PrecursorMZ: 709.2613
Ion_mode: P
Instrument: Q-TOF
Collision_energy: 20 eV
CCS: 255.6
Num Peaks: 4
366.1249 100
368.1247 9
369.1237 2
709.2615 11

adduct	[2M+Na]+
formula	C18H21N3O2S
